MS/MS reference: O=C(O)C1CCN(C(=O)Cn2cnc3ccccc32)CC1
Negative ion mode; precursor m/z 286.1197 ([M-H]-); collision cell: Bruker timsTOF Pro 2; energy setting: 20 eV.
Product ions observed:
mz,intensity
286.120,100
128.070,74
242.127,15
157.041,15
129.048,3
131.062,2
